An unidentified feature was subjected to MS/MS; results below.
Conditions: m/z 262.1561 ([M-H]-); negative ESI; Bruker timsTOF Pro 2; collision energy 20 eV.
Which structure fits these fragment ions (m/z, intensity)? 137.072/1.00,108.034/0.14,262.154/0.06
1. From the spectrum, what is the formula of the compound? C14H21N3O2
2. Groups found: urea; pyridine
3. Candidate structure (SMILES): C(=O)(Nc1ccc(=O)n(CC)c1)NC1CCCCC1
